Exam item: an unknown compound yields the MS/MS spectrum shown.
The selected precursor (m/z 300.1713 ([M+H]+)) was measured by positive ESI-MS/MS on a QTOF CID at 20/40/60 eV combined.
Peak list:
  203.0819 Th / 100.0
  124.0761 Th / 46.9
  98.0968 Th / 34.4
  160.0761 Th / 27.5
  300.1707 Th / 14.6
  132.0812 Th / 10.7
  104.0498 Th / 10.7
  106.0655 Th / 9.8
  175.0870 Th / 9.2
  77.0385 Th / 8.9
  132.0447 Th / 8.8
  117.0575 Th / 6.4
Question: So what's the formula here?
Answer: C17H21N3O2
Question: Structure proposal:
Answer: C=CCN(CC=C)C(=O)NC1CCN(c2ccccc2)C1=O
